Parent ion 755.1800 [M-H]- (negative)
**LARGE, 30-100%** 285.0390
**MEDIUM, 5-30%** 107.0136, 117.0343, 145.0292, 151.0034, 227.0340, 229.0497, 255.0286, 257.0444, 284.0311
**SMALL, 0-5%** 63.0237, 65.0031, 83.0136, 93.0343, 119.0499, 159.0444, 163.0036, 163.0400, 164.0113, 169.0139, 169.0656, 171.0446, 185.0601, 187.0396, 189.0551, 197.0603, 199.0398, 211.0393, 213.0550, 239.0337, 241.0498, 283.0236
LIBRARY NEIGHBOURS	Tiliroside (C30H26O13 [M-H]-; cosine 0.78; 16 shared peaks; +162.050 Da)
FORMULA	C36H36O18
PRECURSOR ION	C36H35O18-
DIAGNOSTIC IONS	151.0034 = flavonoid A-ring RDA ion (1,3A-)
GROUPS	ester, phenol, alcohol, glycoside, benzene ring
SMILES	O=C(C=Cc1ccc(O)cc1)OC1C(Oc2c(-c3ccc(O)cc3)oc3cc(OC4OC(CO)C(O)C(O)C4O)cc(O)c3c2=O)OC(CO)C(O)C1O
REPORTED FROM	Ononis vaginalis, Allium victorialis
INSTRUMENT	Orbitrap ID-X
COLLISION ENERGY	NCE 60%
